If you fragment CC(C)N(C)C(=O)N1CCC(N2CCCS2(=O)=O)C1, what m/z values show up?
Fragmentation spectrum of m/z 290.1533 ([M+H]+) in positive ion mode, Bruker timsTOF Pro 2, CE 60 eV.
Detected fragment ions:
68.050 10 C4H6N+
69.045 55 C3H5N2+
70.066 17 C4H8N+
78.034 13 C5H4N+
80.050 52 C5H6N+
81.057 28 C5H7N+
81.070 16 C6H9+
82.065 90 C5H8N+
91.056 10 C7H7+
94.066 83 C6H8N+
95.073 12 C6H9N+
96.045 23 C5H6NO+
97.040 100 C4H5N2O+
97.089 12 C6H11N+
108.082 18 C7H10N+
110.096 22 C7H12N+
125.071 22 C6H9N2O+
126.093 30 C7H12NO+
134.027 30 C4H8NO2S+
Ion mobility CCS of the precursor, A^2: 158.7
